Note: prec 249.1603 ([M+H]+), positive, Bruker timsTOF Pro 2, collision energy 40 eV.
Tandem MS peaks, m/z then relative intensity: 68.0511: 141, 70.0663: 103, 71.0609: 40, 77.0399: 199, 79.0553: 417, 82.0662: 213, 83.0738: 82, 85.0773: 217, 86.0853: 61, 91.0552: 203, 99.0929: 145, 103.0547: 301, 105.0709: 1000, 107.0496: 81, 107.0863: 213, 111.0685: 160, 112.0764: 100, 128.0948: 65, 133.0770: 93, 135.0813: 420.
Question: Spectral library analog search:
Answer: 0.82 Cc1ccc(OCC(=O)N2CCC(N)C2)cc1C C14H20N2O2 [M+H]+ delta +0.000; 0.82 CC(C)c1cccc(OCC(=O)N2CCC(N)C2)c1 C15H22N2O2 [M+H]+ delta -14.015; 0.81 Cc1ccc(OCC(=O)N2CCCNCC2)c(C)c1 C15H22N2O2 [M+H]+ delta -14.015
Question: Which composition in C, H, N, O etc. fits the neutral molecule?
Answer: C14H20N2O2
Question: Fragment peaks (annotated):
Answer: 135.0813 C9H11O+; 105.0709 C8H9+; 103.0547 C8H7+; 85.0773 C4H9N2+; 79.0553 C6H7+
Question: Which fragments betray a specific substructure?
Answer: 91.0552 = benzyl/tropylium, 77.0399 = phenyl
Question: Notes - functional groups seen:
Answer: amide, primary amine, benzene ring, pyrrolidine
Question: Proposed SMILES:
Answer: CCc1ccc(OCC(=O)N2CCC(N)C2)cc1
Question: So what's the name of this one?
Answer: 1-[(3R)-3-aminopyrrolidin-1-yl]-2-(4-ethylphenoxy)ethan-1-one
